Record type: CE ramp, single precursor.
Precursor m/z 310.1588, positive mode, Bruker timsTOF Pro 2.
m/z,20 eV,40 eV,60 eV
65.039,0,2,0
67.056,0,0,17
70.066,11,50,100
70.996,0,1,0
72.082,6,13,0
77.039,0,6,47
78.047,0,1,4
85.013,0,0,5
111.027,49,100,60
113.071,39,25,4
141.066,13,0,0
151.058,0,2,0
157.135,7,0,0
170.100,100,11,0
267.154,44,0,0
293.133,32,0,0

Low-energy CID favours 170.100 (C9H16NS+), whereas high-energy CID favours 70.066 (C4H8N+).
- Ion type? [M+H]+
- Chemical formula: C15H23N3O2S
- Compound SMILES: C1CCC(C(=O)N(CCC)CCc2cccs2)N1C(N)=O
